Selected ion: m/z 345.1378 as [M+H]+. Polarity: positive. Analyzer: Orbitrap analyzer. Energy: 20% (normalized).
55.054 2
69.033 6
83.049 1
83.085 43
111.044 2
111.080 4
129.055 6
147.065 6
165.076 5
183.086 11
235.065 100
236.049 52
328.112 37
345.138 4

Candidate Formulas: C17H20N4O2S (-0.5 ppm), C16H22ClFN2O3 (+0.7 ppm), C16H24O6S (+3.4 ppm), C10H23ClFN6O2P (+3.7 ppm), C12H24O11 (-3.9 ppm); 33 CHNOPSFCl formulas within 5 ppm
Formula: C17H20N4O2S
Smiles: NC(=O)c1nc(Nc2ccccc2)sc1NC(=O)C1CCCCC1
